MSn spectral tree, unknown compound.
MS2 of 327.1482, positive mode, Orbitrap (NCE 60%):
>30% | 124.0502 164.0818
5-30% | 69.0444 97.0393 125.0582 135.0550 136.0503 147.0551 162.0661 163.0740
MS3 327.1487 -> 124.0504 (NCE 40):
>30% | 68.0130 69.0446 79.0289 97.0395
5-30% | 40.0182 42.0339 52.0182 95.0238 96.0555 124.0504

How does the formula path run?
C14H23N4O3S+ -(C9H17NO2S)-> C5H6N3O+
Adduct	[M+H]+
Formula	C14H22N4O3S
Name	N-[1-(3-PROPOXYPYRAZIN-2-YL)PYRROLIDIN-3-YL]CYCLOPROPANESULFONAMIDE
Smiles	CCCOc1nccnc1N1CCC(NS(=O)(=O)C2CC2)C1
